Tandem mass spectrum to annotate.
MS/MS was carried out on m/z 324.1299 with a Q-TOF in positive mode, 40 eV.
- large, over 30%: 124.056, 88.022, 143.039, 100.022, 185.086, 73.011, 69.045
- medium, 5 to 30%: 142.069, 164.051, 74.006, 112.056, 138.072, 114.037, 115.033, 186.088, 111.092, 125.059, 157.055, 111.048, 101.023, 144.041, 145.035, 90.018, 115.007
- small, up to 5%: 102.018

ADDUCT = [M+H]+
FORMULA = C14H18FN5OS
NAME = N-(3-fluorophenyl)-2-{[(1-propyl-1H-1,2,3,4-tetrazol-5-yl)methyl]sulfanyl}propanamide
SMILES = CCCn1nnnc1CSC(C)C(=O)Nc1cccc(F)c1
